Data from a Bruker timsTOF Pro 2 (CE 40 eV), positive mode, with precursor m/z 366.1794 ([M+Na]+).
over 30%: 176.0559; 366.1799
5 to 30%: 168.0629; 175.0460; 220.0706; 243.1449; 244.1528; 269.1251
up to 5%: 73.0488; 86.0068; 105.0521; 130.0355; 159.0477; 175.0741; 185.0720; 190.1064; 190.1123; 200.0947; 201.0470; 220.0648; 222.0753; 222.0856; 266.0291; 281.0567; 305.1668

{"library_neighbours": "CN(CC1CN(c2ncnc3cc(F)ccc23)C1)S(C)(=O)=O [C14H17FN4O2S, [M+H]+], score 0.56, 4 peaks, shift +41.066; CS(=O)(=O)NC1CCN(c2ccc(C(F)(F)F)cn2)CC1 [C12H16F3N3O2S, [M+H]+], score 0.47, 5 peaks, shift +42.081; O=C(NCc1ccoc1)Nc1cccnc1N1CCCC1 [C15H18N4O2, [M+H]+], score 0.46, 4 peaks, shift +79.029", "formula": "C19H25N3O3", "fragments": "269.1251 C14H18N2NaO2+, 220.0706 C10H10N3O3+, 176.0559 C7H9N2NaO2+", "smiles": "Cc1ccccc1CC(C)(C)NC(=O)CNC(=O)NCc1ccco1"}
